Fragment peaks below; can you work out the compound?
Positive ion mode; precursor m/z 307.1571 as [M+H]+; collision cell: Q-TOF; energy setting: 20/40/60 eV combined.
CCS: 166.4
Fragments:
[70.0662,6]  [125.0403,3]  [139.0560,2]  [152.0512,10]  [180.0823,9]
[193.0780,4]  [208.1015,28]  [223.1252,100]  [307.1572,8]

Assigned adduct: [M+H]+. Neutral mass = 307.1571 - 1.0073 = 306.1498 Da.
Of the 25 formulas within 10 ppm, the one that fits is C15H19FN4O2 (+2.0 ppm, RDBE 8).
Major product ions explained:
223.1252 C12H16FN2O+, loss of C3H4N2O
208.1015 C11H13FN2O+, loss of C4H7N2O
180.0823 C10H11FNO+, loss of C5H9N3O
152.0512 C8H7FNO+, loss of C7H13N3O
70.0662 C4H8N+, loss of C11H12FN3O2
In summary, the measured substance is COc1cc(F)ccc1N1CCN(Cc2nnc(C)o2)CC1, of composition C15H19FN4O2.
